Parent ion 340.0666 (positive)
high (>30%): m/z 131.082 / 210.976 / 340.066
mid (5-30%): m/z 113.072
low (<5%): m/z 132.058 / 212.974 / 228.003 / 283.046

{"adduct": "[M+H]+", "formula": "C14H18BrN3O2", "fragments": "283.046 C12H16BrN2O+; 228.003 C9H11BrNO+; 210.976 C9H8BrO+; 113.072 C5H9N2O+", "smiles": "CCc1ccc(Br)cc1C(=O)N1CC(NC(=O)NC)C1", "instrument": "Bruker timsTOF Pro 2", "collision_energy": "20 eV", "ccs": "170.1"}
